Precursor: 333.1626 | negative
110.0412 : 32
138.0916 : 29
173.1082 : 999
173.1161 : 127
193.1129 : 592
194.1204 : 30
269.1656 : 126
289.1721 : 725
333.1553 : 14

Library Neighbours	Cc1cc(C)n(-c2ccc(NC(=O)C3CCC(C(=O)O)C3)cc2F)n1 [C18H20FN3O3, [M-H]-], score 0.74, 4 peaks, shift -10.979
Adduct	[M-H]-
Candidate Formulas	C18H23FN2O3 (+1.8 ppm), C8H21F3N8O3 (+3.0 ppm), C16H28FO4P (-3.1 ppm), C8H24F2N8O2S (-3.7 ppm); 39 CHNOPSFCl formulas within 10 ppm
Formula	C18H23FN2O3
Fragments	289.1721 C17H22FN2O-, 193.1129 C11H14FN2-, 173.1082 C11H13N2-
Smiles	O=C(O)C1(C(=O)N2CCCN(c3ccccc3F)CC2)CCCC1
Instrument	Bruker timsTOF Pro 2
Collision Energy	20 eV
Ccs	257.3
